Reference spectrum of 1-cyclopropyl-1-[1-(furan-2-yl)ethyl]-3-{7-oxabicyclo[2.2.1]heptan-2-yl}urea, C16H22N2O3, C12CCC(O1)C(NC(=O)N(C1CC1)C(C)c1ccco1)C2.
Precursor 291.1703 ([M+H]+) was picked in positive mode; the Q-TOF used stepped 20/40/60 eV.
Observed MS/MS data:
[77.040,2.0] C6H5+; [79.056,4.6] C6H7+; [84.082,22.8] C5H10N+; [95.050,100.0] C6H7O+; [96.082,2.7] C6H10N+
[97.066,3.7] C6H9O+; [114.092,25.7] C6H12NO+; [152.108,9.8] C9H14NO+; [197.129,12.2] C10H17N2O2+; [223.144,6.1] C12H19N2O2+
[291.172,22.0] C16H23N2O3+
